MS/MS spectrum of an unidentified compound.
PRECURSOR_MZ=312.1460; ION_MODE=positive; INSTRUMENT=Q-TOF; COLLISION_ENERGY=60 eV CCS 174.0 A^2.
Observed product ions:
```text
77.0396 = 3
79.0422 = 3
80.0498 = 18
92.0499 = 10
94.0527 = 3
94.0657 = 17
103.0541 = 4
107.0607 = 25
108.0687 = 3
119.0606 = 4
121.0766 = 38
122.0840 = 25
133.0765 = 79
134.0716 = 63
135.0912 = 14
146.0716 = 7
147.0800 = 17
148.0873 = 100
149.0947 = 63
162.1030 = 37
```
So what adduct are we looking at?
[M+H]+
Peak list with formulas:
162.1030 C9H12N3+; 148.0873 C8H10N3+; 134.0716 C7H8N3+; 133.0765 C8H9N2+; 121.0766 C7H9N2+
Which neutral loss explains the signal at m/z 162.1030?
C7H6N2O2
What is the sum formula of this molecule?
C16H17N5O2
How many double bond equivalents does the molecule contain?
11
Groups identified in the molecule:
tertiary amine, furan, pyrimidine
Annotated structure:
Cc1ncc2c(n1)CN(Cc1nnc(-c3occc3C)o1)CC2
